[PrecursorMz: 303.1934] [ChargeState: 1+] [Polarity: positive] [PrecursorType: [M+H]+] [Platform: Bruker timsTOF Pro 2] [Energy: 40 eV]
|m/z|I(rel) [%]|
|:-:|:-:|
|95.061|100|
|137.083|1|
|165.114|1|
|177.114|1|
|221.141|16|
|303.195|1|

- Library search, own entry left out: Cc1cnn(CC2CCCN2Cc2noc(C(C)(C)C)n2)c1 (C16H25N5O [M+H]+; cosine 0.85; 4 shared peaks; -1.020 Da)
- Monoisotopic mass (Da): 302.1855
- Formula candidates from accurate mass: C12H23FN6O2 (-1.7 ppm), C15H22N6O (+2.0 ppm), C13H27N4O2P (-3.4 ppm), C17H28F2S (-6.1 ppm); 16 CHNOPSFCl formulas within 10 ppm
- Best-fit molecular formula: C15H22N6O
- Determine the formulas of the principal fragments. 221.141 C11H17N4O+; 95.061 C5H7N2+
- Annotated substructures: imidazole; pyrimidine
- Which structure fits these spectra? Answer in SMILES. CN(Cc1nccn1C)c1nccc(NC2CCCOC2)n1
